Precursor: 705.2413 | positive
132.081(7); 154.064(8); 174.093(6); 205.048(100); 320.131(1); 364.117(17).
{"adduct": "[2M+Na]+", "formula": "C19H19NO5", "fragments": "364.117 C19H19NNaO5+, 154.064 C9H9NNa+, 132.081 C9H10N+", "smiles": "COc1cccc(OCC(=O)N2CCc3ccccc3C2C(=O)O)c1", "instrument": "Bruker timsTOF Pro 2", "collision_energy": "60 eV", "ccs": "252.9"}
